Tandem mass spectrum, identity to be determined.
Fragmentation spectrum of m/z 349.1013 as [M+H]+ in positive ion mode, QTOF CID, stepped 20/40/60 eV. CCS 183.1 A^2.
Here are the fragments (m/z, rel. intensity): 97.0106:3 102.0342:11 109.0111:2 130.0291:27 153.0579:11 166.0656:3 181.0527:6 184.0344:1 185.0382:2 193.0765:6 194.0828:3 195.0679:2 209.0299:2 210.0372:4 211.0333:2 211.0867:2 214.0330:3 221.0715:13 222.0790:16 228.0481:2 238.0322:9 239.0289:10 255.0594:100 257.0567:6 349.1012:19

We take [M+H]+, so the intact neutral weighs 349.1013 - 1.0073 = 348.0940 Da.
Taking C20H16N2O2S from the 111 candidates at 10 ppm (+2.2 ppm error, RDBE 14).
Formulas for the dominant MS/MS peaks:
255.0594 C14H11N2OS+, loss of C6H6O
239.0289 C13H7N2OS+, loss of C7H10O
238.0322 C14H8NOS+, loss of C6H9NO
130.0291 C8H4NO+, loss of C12H13NOS
Note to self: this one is O=c1c2ccccc2c(-c2cccs2)nn1CCOc1ccccc1, C20H16N2O2S.
